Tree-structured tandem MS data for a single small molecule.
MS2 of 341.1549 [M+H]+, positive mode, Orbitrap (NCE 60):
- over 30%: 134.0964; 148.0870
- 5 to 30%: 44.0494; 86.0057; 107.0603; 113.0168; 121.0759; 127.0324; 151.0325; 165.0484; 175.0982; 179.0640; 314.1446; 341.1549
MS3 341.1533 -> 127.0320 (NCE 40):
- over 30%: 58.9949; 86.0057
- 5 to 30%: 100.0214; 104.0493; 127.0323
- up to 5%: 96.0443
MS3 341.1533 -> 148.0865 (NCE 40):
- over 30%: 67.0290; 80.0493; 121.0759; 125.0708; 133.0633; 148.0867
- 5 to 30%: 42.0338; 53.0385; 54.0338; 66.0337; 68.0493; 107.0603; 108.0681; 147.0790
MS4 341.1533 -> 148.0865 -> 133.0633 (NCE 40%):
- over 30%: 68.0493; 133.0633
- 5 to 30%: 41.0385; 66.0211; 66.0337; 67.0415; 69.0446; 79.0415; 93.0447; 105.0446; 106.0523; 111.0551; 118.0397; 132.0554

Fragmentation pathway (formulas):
C17H21N6S+ -(C12H14N4)-> C5H7N2S+
C17H21N6S+ -(C9H11N3S)-> C8H10N3+ -(CH3)-> C7H7N3+
{"formula": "C17H20N6S", "smiles": "Cc1cc(N2CC3CN(c4nccs4)CC3C2)n2nc(C)cc2n1"}
